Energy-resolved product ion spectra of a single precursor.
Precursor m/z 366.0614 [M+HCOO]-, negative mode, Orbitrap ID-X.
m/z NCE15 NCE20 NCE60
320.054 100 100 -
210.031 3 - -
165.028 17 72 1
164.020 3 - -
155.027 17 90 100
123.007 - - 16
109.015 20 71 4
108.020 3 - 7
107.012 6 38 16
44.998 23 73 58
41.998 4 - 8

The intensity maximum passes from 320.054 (C13H11ClN5O3-) at low energy to 155.027 (C8H8ClO-) at high energy.
Fragments: 320.054 C13H11ClN5O3-, 155.027 C8H8ClO-
Formula: C13H12ClN5O3
Name: 4-{5-[(4-chloro-3,5-dimethylphenoxy)methyl]-1,2,4-oxadiazol-3-yl}-1,2,5-oxadiazol-3-amine
Smiles: Cc1cc(OCc2nc(-c3nonc3N)no2)cc(C)c1Cl
